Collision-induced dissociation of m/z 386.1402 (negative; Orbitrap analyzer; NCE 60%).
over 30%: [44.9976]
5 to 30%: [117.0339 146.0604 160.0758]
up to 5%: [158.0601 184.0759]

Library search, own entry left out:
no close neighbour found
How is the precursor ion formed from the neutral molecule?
[M+HCOO]-
Which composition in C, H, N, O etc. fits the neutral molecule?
C20H20FNO3
Which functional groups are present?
amide, alcohol, benzene ring, furan, aryl fluoride
What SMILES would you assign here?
CC(O)(CNC(=O)CCc1ccccc1F)c1cc2ccccc2o1
